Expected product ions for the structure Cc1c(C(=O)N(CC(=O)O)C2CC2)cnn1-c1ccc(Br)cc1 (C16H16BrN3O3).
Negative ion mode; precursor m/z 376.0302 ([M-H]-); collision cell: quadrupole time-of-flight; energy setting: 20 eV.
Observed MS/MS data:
mz | 78.918 | 114.056 | 161.072 | 169.961 | 234.988 | 332.040 | 358.020 | 376.030
abundance | 0.09 | 0.02 | 0.11 | 0.03 | 0.83 | 1.00 | 0.03 | 0.93
ion | Br- | C5H8NO2- | C9H9N2O- | - | C10H8BrN2- | C15H15BrN3O- | C16H13BrN3O2- | C16H15BrN3O3-
CCS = 258.6
